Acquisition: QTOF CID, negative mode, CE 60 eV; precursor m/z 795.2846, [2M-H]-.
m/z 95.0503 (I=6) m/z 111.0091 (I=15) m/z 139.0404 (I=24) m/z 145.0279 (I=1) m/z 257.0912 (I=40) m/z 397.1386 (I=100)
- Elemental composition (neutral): C19H21F3N2O4
- Formula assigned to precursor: C38H41F6N4O8-
- What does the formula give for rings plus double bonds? 9
- Detected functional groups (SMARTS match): carboxylic acid; amide; benzene ring; piperazine; trifluoromethyl
- Compound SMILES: O=C(CC1(C(=O)O)CCC1)N1CCN(C(=O)c2ccc(C(F)(F)F)cc2)CC1
